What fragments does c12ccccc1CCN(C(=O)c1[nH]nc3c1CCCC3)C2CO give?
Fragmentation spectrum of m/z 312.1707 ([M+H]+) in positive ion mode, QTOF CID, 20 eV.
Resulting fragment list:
Mass:
129.071, 146.097, 149.072, 164.108, 294.161, 312.172
rel. int.:
4, 100, 93, 7, 87, 62
ann:
C10H9+, C10H12N+, C8H9N2O+, C10H14NO+, C18H20N3O+, C18H22N3O2+
Collision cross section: 175.0
